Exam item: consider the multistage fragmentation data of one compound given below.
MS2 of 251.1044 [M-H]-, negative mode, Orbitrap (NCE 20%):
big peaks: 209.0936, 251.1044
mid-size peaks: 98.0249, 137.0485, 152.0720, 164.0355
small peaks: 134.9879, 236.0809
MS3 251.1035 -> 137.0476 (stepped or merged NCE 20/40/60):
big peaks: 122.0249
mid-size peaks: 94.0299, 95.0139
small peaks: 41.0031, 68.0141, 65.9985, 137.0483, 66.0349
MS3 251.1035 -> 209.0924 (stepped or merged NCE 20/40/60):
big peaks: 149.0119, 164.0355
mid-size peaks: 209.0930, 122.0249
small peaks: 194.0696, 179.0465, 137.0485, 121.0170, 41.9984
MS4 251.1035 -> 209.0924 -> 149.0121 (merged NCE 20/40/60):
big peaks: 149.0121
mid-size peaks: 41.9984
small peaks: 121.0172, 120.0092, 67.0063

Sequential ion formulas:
C12H15N2O4- -(C5H8NO2)-> C7H7NO2-
C12H15N2O4- -(C2H2O)-> C10H13N2O3-
FORMULA: C12H16N2O4
SMILES: COc1ccc(OC)c(NC(=O)CNC(C)=O)c1
